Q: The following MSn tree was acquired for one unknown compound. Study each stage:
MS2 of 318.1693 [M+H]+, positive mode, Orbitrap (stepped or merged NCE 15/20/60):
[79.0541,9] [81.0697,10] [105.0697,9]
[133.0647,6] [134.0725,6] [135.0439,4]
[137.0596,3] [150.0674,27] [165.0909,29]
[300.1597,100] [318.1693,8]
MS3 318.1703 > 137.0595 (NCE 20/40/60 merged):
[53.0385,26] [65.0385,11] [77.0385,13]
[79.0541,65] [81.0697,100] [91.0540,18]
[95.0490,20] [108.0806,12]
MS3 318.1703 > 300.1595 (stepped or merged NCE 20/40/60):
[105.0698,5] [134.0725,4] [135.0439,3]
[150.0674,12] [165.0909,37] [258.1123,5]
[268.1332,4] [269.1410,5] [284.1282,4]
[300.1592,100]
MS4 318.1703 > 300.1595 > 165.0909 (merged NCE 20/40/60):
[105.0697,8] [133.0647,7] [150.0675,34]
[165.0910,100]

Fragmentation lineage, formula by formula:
C18H24NO4+ -(C10H15NO2)-> C8H9O2+
C18H24NO4+ -(H2O)-> C18H22NO3+ -(C8H9NO)-> C10H13O2+
Formula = C18H23NO4
Smiles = COc1ccc(CCN2C(=O)C3=C(CCCC3)C2O)cc1OC
Name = 2-[2-(3,4-dimethoxyphenyl)ethyl]-3-hydroxy-2,3,4,5,6,7-hexahydro-1H-isoindol-1-one
